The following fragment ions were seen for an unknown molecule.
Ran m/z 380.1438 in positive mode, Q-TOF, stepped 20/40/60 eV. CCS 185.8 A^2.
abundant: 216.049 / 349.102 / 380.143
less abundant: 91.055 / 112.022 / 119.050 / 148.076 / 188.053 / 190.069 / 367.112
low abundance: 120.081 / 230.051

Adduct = [M+H]+
Formula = C21H21N3O2S
Rdbe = 13
Smiles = CNC(=O)c1cccc(CNC(=O)c2sc(Cc3ccccc3)nc2C)c1
Name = 2-benzyl-4-methyl-N-{[3-(methylcarbamoyl)phenyl]methyl}-1,3-thiazole-5-carboxamide
